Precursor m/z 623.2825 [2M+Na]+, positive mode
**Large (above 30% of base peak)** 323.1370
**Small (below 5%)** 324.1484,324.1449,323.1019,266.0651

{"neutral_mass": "300.1474", "formula": "C17H20N2O3", "precursor_ion": "C34H40N4NaO6+", "instrument": "Bruker timsTOF Pro 2", "collision_energy": "60 eV", "ccs": "252.6"}
